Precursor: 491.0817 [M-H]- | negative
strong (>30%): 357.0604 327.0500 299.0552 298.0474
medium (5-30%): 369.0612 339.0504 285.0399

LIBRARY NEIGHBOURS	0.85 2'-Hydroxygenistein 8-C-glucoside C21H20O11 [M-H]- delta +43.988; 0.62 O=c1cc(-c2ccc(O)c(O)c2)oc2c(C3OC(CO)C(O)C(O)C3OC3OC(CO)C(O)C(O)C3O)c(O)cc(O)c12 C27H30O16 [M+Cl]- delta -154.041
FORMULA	C22H20O13
FRAGMENTS	357.0604 C18H13O8-; 339.0504 C18H11O7-; 327.0500 C17H11O7-; 299.0552 C16H11O6-; 298.0474 C16H10O6-
CLASS	Anthracenes
GROUPS	carboxylic acid; ketone; phenol; alcohol; benzene ring
SMILES	Cc1c(C(=O)O)c(O)cc2c1C(=O)c1c(O)c(C3OC(CO)C(O)C(O)C3O)c(O)c(O)c1C2=O
NAME	Carminic acid
INSTRUMENT	Orbitrap ID-X
COLLISION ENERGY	NCE 45
